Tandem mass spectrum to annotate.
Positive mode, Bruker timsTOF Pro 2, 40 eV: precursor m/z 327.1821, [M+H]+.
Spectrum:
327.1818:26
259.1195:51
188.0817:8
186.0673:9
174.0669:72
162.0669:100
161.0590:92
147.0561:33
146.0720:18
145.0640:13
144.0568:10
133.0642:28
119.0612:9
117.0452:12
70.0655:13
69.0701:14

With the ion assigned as [M+H]+, the free molecule has mass 327.1821 - 1.0073 = 326.1748.
10 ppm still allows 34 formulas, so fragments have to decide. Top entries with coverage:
C18H22N4O2 +1.7 ppm, 100%
C16H27N2O3P -3.4 ppm, 96%
C11H19FN10O +6.4 ppm, 98%
C14H18N10 +9.9 ppm, 100%
Tied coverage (C18H22N4O2 / C14H18N10). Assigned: C18H22N4O2 | +1.7 ppm | RDBE 10
Major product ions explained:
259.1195 C13H15N4O2+, loss of C5H8
174.0669 C9H8N3O+, loss of C9H15NO
162.0669 C8H8N3O+, loss of C10H15NO
146.0720 C8H8N3+, loss of C10H15NO2
133.0642 C9H9O+, loss of C9H14N4O
The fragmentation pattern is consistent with CC(C1CC1)N(C(=O)COc1cccc(-n2cncn2)c1)C1CC1, formula C18H22N4O2.
